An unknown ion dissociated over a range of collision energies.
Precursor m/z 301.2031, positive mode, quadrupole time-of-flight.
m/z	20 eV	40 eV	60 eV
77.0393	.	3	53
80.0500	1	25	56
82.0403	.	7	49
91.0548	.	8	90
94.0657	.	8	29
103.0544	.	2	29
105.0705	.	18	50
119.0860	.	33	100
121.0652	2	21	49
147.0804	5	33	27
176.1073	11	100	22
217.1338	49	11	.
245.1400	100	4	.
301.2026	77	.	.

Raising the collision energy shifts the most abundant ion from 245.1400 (C13H17N4O+) to 119.0860 (C9H11+).
Adduct	[M+H]+
Fragments	245.1400 C13H17N4O+, 176.1073 C11H14NO+, 147.0804 C10H11O+, 121.0652 C8H9O+, 119.0860 C9H11+, 105.0705 C8H9+, 103.0544 C8H7+, 91.0548 C7H7+
Formula	C17H24N4O
Smiles	Cc1ccc2c(c1)CN(Cc1cn(C(C)(C)C)nn1)CCO2
